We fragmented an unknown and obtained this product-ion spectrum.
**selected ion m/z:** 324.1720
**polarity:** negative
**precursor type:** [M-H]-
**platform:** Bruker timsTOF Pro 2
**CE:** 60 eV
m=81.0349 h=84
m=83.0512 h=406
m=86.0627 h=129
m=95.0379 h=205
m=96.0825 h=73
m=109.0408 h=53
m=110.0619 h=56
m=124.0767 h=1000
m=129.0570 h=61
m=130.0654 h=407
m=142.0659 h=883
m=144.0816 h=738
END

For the [M-H]- case the neutral comes to 324.1720 + 1.0073 = 325.1793 Da.
Formula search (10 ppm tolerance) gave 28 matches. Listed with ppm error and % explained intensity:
C19H23N3O2 +0.8 ppm, 97%
C16H24FN3O3 -2.7 ppm, 97%
C17H28NO3P -4.3 ppm, 97%
C12H20FN9O +5.5 ppm, 97%
C16H27N3O2S -9.6 ppm, 97%
Coverage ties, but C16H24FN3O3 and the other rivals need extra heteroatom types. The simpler C19H23N3O2 is right (+0.8 ppm; RDBE 10).
Sub-formulas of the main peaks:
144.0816 C10H10N-, loss of C9H12N2O2
142.0659 C10H8N-, loss of C9H14N2O2
130.0654 C9H8N-, loss of C10H14N2O2
129.0570 C9H7N-, loss of C10H15N2O2
124.0767 C7H10NO-, loss of C12H12N2O
110.0619 C6H8NO-, loss of C13H14N2O
96.0825 C6H10N-, loss of C13H12N2O2
95.0379 C5H5NO-, loss of C14H17N2O
81.0349 C5H5O-, loss of C14H17N3O
Substructures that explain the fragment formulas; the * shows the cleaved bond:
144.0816 *Cc1c[nH]c2c(C)cccc12
142.0659 *Cc1c[nH]c2c(C)cccc12
130.0654 *c1c[nH]c2c(C)cccc12
129.0570 *c1c[nH]c2c(C)cccc12
Which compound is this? 2-(7-methyl-1H-indol-3-yl)-N-[(4-methyl-2-propyl-1,3-oxazol-5-yl)methyl]acetamide, C19H23N3O2, SMILES Cc1cccc2c(CC(=O)NCc3oc(CCC)nc3C)c[nH]c12.
